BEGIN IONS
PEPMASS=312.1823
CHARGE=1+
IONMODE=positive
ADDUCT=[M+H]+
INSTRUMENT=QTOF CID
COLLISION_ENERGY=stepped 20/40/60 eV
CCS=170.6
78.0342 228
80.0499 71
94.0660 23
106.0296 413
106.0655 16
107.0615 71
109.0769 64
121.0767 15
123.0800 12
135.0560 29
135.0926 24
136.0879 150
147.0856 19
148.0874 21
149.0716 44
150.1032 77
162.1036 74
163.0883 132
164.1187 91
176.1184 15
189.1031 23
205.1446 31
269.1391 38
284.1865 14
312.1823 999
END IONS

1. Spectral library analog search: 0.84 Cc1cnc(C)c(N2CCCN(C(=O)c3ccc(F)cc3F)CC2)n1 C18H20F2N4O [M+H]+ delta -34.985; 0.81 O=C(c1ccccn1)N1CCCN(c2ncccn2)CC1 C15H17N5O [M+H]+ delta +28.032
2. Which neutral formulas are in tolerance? C14H30FNOS2 (-0.8 ppm), C17H21N5O (+1.3 ppm), C16H25NO5 (+5.6 ppm); 21 CHNOPSFCl formulas within 10 ppm
3. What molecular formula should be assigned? C17H21N5O
4. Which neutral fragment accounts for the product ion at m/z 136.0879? C10H12N2O
5. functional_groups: amide, pyridine
6. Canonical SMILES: Cc1cnc(C)c(N2CCCN(C(=O)c3ccncc3)CC2)n1
